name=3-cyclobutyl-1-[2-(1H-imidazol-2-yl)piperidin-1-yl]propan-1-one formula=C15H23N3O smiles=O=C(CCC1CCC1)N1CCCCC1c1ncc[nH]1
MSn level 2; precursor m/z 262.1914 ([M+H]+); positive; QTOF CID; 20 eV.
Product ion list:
S (> 30 %)	84.081 [C5H10N+]	152.119 [C8H14N3+]	262.192 [C15H24N3O+]
M (5–30 %)	69.045 [C3H5N2+]	83.061 [C4H7N2+]	135.092 [C8H11N2+]
CCS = 166.9
